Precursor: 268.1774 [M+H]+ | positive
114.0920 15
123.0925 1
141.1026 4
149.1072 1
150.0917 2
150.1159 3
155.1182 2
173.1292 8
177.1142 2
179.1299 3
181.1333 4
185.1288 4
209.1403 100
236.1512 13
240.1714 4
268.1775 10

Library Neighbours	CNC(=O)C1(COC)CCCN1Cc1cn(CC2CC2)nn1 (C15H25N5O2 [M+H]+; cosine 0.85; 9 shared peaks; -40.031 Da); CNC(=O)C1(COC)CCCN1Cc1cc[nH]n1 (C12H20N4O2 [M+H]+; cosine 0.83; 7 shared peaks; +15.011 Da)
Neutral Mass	267.1695
Formula	C12H21N5O2
Fragments	236.1512 C11H18N5O+, 209.1403 C10H17N4O+, 114.0920 C6H12NO+
Smiles	CNC(=O)C1(COC)CCCN1Cc1cn(C)nn1
Instrument	Bruker timsTOF Pro 2
Collision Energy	20 eV
Ccs	160.3
